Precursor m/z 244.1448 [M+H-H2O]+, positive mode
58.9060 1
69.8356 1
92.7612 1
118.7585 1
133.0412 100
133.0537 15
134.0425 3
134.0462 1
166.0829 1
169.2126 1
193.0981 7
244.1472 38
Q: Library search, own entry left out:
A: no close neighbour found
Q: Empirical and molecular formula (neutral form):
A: C14H19N3O2
Q: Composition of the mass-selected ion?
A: C14H18N3O+
Q: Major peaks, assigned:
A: 133.0537 C8H7NO+, 133.0412 C7H5N2O+
Q: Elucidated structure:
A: Cn1cc(C#N)cc1C(=O)N1CCCC1C(C)(C)O
Q: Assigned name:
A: 5-[2-(2-hydroxypropan-2-yl)pyrrolidine-1-carbonyl]-1-methyl-1H-pyrrole-3-carbonitrile
Q: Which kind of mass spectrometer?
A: Bruker timsTOF Pro 2
Q: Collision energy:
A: 20 eV
Q: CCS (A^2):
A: 164.5
